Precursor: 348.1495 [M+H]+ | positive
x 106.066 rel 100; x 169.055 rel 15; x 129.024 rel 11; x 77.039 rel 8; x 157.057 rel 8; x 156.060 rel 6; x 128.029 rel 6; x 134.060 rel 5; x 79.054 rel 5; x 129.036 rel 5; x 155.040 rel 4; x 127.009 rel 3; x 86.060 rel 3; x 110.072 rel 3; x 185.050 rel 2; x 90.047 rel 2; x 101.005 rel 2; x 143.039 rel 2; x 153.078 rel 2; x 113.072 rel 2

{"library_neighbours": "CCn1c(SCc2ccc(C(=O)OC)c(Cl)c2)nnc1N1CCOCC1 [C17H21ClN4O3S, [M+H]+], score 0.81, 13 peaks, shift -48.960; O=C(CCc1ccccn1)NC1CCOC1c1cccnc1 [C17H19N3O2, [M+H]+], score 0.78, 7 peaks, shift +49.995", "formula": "C16H21N5O2S", "smiles": "CCn1c(SCc2ccc(C(N)=O)cc2)nnc1N1CCOCC1", "instrument": "Bruker timsTOF Pro 2", "collision_energy": "60 eV", "ccs": "173.4"}
